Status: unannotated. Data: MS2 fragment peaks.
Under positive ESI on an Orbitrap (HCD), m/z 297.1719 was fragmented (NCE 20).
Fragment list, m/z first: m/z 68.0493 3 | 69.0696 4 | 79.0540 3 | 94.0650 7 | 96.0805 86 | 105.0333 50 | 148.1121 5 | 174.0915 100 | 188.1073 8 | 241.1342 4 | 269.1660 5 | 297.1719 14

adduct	[M+H]+
formula	C17H20N4O
smiles	O=C(c1ccccc1)N1CCC(Cn2cc(C3CC3)nn2)C1
